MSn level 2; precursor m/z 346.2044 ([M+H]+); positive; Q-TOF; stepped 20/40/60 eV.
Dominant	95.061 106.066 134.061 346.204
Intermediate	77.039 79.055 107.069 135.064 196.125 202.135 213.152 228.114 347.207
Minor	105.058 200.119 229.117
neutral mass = 345.1965
precursor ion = C18H25FN5O+
fragments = 228.114 C13H14N3O+; 213.152 C10H18FN4+; 196.125 C10H15FN3+; 134.061 C8H8NO+; 106.066 C7H8N+; 95.061 C5H7N2+
formula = C18H24FN5O
rdbe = 9
groups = amide, tertiary amine, pyrrolidine, pyrazole
smiles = Cn1nccc1CN1CC(F)CC1CNC(=O)c1cc[nH]c1C1CC1
